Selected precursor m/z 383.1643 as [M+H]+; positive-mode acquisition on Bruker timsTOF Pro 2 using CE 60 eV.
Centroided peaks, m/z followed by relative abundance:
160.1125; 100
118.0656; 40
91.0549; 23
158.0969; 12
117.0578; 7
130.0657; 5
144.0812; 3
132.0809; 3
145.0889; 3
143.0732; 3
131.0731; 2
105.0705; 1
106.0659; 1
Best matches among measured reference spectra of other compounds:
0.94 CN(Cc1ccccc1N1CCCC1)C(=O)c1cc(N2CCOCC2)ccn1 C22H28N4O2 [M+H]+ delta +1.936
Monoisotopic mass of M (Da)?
382.1560
Elemental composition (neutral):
C21H23ClN4O
Any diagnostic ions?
91.0549 = benzyl/tropylium
Deduced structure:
CN(Cc1nnc(-c2ccccc2Cl)o1)Cc1ccccc1N1CCCC1
